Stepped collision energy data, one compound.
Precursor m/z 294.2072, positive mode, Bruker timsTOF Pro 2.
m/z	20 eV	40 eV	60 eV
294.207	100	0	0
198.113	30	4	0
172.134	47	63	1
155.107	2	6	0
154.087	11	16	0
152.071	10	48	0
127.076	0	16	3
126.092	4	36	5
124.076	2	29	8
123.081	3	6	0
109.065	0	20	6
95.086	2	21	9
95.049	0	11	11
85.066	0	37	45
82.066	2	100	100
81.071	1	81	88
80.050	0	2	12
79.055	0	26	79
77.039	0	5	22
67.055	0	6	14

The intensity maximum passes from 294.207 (C17H28NO3+) at low energy to 82.066 (C5H8N+) at high energy.
adduct: [M+H]+
formula: C17H27NO3
smiles: C1CC(CC(=O)OCC)CCN1C(=O)CC1=CCCCC1
